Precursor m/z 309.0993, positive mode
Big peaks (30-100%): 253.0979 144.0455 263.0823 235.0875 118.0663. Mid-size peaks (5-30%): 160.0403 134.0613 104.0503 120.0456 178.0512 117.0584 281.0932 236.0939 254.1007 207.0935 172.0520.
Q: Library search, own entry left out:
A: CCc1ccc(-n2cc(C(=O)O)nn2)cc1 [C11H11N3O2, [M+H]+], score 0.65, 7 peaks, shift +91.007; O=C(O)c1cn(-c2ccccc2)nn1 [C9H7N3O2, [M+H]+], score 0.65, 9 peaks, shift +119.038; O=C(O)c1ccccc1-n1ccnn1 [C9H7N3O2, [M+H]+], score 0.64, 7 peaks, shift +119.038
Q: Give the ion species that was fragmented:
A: [M+H]+
Q: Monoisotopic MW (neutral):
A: 308.0909
Q: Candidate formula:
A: C16H12N4O3
Q: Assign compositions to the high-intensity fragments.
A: 172.0520 C9H6N3O+; 120.0456 C7H6NO+; 104.0503 C7H6N+
Q: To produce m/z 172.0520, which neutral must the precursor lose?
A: C7H7NO2
Q: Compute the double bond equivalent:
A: 13
Q: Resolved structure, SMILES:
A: O=C(O)c1cccc(NC(=O)c2cn(-c3ccccc3)nn2)c1
Q: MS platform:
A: Bruker timsTOF Pro 2
Q: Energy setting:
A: 20 eV
